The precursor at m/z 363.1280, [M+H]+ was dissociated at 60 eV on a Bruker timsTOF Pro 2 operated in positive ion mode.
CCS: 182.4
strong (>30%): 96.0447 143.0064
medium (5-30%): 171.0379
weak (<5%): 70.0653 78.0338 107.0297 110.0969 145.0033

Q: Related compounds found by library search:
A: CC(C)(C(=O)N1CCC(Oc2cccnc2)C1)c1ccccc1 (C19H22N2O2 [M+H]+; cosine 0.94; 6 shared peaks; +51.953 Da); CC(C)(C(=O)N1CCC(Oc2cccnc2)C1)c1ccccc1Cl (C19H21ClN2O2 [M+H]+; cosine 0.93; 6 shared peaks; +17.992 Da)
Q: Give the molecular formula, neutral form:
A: C19H20ClFN2O2
Q: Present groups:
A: amide; benzene ring; pyridine; pyrrolidine; aryl fluoride; aryl chloride
Q: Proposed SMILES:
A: CC(C)(C(=O)N1CCC(Oc2cccnc2)C1)c1ccc(Cl)cc1F
